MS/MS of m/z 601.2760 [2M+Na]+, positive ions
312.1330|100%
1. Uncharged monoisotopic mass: 289.1426
2. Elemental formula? C15H19N3O3
3. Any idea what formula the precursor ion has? C30H38N6NaO6+
4. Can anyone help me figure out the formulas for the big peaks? 312.1330 C15H19N3NaO3+
5. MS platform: Bruker timsTOF Pro 2
6. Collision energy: 20 eV
7. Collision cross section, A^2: 259.2
